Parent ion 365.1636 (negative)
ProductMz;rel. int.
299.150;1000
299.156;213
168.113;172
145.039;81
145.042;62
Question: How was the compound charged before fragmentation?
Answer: [M+HCOO]-
Question: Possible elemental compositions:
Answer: C15H28O5S (-1.1 ppm), C16H21FN4O2 (+1.7 ppm), C15H26ClFN2O2 (-4.0 ppm), C9H18F2N10O (+6.5 ppm), C11H24N6O3S (+7.3 ppm); 27 CHNOPSFCl formulas within 10 ppm
Question: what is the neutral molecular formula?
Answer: C16H21FN4O2
Question: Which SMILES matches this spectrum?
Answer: COCCN1CCC(NC(=O)NCc2cc(C#N)ccc2F)C1
Question: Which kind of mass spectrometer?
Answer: Bruker timsTOF Pro 2
Question: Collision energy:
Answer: 20 eV
Question: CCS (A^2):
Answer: 191.3
